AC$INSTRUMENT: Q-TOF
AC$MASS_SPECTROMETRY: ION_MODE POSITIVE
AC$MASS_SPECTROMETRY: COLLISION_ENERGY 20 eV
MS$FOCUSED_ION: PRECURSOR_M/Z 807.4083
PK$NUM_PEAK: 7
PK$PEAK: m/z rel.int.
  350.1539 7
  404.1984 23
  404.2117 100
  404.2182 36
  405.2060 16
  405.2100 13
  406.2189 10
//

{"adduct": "[2M+H]+", "formula": "C23H25N5O2"}
